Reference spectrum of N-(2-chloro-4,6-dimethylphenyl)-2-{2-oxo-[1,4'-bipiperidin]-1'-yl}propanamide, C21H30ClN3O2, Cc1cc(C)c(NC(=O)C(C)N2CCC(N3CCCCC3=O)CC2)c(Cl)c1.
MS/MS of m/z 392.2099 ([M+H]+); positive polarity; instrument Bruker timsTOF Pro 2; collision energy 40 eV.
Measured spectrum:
98.0969,2(C6H12N+)  110.0969,19(C7H12N+)  138.0917,8(C8H12NO+)  152.1074,49(C9H14NO+)  166.1231,33(C10H16NO+)  168.0582,3(C9H11ClN+)  209.1654,100(C12H21N2O+)
CCS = 197.6
